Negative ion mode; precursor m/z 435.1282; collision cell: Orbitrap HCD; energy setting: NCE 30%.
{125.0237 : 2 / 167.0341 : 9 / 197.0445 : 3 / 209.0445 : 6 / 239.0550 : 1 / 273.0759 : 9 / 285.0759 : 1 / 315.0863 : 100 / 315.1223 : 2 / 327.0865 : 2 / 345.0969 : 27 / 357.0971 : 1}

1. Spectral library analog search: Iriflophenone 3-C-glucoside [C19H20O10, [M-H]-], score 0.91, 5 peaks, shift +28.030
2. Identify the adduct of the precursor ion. [M-H]-
3. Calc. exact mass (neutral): 436.1369
4. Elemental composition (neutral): C21H24O10
5. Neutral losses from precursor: C6H10O5 (an anhydrohexose) to 273.0759
6. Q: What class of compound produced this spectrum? Phenylpropanoids and polyketides > Linear 1,3-diarylpropanoids
7. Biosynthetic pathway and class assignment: Shikimates and Phenylpropanoids > Flavonoids
8. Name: Nothofagin
9. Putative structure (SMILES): O=C(CCc1ccc(O)cc1)c1c(O)cc(O)c(C2OC(CO)C(O)C(O)C2O)c1O
10. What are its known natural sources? Aspalathus linearis
